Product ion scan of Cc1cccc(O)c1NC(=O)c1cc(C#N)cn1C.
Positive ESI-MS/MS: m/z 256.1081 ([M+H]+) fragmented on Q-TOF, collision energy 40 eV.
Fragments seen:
78.034 31 C5H4N+
105.045 37 C6H5N2+
133.040 100 C7H5N2O+
